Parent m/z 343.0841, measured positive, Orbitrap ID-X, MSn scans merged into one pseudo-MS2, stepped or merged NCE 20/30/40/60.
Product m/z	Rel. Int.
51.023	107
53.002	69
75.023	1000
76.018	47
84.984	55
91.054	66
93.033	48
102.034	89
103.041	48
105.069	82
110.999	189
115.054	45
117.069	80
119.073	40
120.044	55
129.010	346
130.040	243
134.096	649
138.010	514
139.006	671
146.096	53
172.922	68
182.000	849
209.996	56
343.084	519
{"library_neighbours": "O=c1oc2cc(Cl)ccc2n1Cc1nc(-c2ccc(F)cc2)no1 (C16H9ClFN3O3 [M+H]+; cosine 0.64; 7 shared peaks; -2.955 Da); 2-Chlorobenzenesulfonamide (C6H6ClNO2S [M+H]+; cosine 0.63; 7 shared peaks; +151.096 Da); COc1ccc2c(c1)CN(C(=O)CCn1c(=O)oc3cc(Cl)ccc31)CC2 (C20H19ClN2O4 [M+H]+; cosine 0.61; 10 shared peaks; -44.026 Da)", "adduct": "[M+H]+", "candidate_formulas": "C16H17ClF2N2S (-0.2 ppm), C18H15ClN2O3 (-0.9 ppm), C16H11FN4O4 (+1.1 ppm), C13H18ClF3N2OS (-3.6 ppm); 48 CHNOPSFCl formulas within 5 ppm", "formula": "C18H15ClN2O3", "smiles": "O=C(Cn1c(=O)oc2ccc(Cl)cc21)N1CCc2ccccc2C1"}
